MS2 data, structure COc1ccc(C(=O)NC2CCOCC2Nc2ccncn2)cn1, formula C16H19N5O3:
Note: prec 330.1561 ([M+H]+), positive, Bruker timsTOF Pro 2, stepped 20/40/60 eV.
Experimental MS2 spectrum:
[80.0504 0.03 C5H6N+ | 83.0500 0.04 C5H7O+ | 93.0218 0.04 | 95.0135 0.13 C5H3O2+ | 96.0565 0.10 C4H6N3+ | 108.0488 0.20 | 122.0719 0.03 C6H8N3+ | 136.0398 1.00 C7H6NO2+ | 148.0873 0.03 C8H10N3+ | 150.0670 0.03 C7H8N3O+ | 178.0982 0.15 C9H12N3O+ | 312.1464 0.14 C16H18N5O2+ | 330.1574 0.98 C16H20N5O3+]
